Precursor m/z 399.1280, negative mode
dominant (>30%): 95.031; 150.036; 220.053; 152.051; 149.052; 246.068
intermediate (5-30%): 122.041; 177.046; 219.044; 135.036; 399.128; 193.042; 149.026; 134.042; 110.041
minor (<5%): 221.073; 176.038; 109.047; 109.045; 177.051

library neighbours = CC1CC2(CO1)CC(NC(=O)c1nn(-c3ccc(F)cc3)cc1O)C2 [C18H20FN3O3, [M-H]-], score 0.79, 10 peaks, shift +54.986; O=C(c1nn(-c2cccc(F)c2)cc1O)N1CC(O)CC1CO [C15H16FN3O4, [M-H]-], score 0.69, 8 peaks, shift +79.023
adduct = [M-H]-
formula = C20H18F2N4O3
fragments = 246.068 C12H9FN3O2-, 220.053 C10H7FN3O2-, 152.051 C8H7FNO-, 150.036 C8H5FNO-, 149.052 C8H6FN2-
rdbe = 13
groups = amide; benzene ring; pyrazole; aryl fluoride
smiles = Cc1ccc(C(=O)NCCNC(=O)c2nn(-c3ccc(F)cc3)cc2O)cc1F
instrument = Bruker timsTOF Pro 2
collision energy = 40 eV
ccs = 199.8
